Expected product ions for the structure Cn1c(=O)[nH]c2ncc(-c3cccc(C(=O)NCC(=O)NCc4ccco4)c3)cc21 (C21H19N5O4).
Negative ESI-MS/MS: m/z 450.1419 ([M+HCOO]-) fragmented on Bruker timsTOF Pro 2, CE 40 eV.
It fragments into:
404.1358; 100 | 307.0861; 20 | 96.0470; 18 | 281.1056; 17 | 263.0971; 12 | 279.0905; 12 | 279.0857; 11 | 324.1112; 9
224.0836; 9 | 405.1451; 8 | 307.0791; 5 | 267.0898; 5
